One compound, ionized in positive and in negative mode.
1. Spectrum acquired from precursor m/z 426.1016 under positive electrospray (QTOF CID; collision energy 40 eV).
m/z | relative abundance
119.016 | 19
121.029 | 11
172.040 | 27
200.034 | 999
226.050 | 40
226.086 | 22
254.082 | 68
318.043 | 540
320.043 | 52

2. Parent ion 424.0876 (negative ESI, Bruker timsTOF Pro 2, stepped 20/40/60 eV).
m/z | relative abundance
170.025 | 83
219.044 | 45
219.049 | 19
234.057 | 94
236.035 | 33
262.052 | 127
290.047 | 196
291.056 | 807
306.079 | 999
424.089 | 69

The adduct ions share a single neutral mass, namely 425.0943 from 426.1016 as [M+H]+; 425.0949 from 424.0876 as [M-H]-.
Q: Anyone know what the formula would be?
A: C22H19NO6S
Q: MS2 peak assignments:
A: from the [M-H]- precursor, 291.056 C14H13NO4S-, 290.047 C17H8NO4-, 262.052 C16H8NO3-, 234.057 C15H8NO2-, 170.025 C10H4NO2-
Q: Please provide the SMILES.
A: COc1ccc(C2c3c(oc4ccccc4c3=O)C(=O)N2C2CCS(=O)(=O)C2)cc1
